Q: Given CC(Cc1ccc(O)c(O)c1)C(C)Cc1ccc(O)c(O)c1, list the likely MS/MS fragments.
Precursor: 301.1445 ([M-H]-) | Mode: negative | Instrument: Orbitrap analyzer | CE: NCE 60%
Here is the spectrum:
- major: 122.0366 [C7H6O2-]
- moderate: 149.0599 [C9H9O2-], 135.0444 [C8H7O2-], 123.0444 [C7H7O2-], 109.0289 [C6H5O2-], 108.0210 [C6H4O2-]
- minor: 137.0237
